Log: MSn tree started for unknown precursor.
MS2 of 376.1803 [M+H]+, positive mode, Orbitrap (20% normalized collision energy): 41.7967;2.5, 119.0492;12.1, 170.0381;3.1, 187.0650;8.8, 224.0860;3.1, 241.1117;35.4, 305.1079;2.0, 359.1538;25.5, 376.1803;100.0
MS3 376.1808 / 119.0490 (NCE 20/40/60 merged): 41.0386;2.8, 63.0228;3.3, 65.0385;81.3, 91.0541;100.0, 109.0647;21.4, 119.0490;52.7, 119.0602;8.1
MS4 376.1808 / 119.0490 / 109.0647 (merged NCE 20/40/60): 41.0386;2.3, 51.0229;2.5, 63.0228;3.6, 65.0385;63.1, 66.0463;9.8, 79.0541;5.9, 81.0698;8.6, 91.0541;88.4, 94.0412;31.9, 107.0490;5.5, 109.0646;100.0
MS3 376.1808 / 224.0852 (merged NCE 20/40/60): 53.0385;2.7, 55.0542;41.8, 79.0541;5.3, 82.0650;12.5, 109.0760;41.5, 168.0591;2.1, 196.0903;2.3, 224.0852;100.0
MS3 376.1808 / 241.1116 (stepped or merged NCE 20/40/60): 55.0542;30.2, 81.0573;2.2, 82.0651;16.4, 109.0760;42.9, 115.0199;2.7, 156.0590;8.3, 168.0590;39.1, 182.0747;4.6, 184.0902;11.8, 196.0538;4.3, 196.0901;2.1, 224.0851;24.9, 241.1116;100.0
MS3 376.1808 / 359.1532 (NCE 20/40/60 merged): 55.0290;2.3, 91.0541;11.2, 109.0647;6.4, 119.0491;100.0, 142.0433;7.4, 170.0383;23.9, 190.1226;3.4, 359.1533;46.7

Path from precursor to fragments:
C18H26N5O2S+, minus C10H19N5OS gives C8H7O+
C18H26N5O2S+, minus C8H12N2O gives C10H14N3OS+
C18H26N5O2S+, minus C8H9NO gives C10H17N4OS+
C18H26N5O2S+, minus H3N gives C18H23N4O2S+
FORMULA	C18H25N5O2S
SMILES	CCn1c(SCC(N)=O)nnc1C(NC(=O)c1cccc(C)c1)C(C)C
NAME	N-(1-{5-[(2-amino-2-oxoethyl)sulfanyl]-4-ethyl-4H-1,2,4-triazol-3-yl}-2-methylpropyl)-3-methylbenzamide
